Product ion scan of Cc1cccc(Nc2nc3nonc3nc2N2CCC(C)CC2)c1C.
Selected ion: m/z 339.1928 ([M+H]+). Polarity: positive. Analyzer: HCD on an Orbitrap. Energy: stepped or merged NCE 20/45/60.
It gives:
>30%: 339.1926 [C18H23N6O+] | 5-30%: 56.0494 [C3H6N+], 98.0962 [C6H12N+], 125.1073 | <5%: 55.0542 [C4H7+], 141.1020, 197.0828, 225.1142, 227.0807 [C11H9N5O+], 238.1096, 242.1037 [C12H12N5O+], 252.1246
